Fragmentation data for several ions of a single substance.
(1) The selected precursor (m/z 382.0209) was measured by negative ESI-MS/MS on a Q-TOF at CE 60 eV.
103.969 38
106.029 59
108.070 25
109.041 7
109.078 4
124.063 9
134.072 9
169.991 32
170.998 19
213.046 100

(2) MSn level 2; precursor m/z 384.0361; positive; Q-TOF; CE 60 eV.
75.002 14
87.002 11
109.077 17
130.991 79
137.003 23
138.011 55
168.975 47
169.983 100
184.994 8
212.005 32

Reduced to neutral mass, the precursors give 383.0282 from 382.0209 as [M-H]-; 383.0288 from 384.0361 as [M+H]+.
1. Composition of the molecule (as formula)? C14H14ClN5O2S2
2. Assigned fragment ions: from the [M-H]- precursor, 109.078 C6H9N2-; 108.070 C6H8N2-
3. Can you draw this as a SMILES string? CC(C)n1cnc(S(=O)(=O)Nc2nc(-c3ccccc3Cl)ns2)c1
4. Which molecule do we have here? N-[3-(2-chlorophenyl)-1,2,4-thiadiazol-5-yl]-1-(propan-2-yl)-1H-imidazole-4-sulfonamide
